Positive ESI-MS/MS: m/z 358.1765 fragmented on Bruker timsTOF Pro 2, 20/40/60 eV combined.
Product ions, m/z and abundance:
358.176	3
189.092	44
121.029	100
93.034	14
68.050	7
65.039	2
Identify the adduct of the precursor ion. [M+H]+
Empirical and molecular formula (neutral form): C19H23N3O4
Structure, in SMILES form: Cc1nnc(C2CC(O)CN2C(=O)c2ccc(OC3CCCC3)cc2)o1
